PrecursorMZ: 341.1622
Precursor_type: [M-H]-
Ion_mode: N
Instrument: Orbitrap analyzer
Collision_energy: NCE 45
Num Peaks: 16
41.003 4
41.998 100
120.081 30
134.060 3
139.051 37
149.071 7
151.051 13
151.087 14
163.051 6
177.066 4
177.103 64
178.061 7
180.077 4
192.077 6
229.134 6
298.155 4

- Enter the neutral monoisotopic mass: 342.1692
- Precursor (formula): C18H21N4O3-
- Formula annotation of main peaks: 177.103 C10H13N2O-; 139.051 C6H7N2O2-; 41.998 CNO-
- Formula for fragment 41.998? CNO-
- m/z 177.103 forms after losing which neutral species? C8H8N2O2
- Identify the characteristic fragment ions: 41.998 = cyanate
- Write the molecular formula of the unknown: C18H22N4O3
- What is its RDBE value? 10
- What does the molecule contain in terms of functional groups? amide; tertiary amine; benzene ring; pyrrolidine; pyrimidine
- Please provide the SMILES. Cc1cc(C)cc(NC(=O)CN2CCC(c3cc(=O)[nH]c(=O)[nH]3)C2)c1
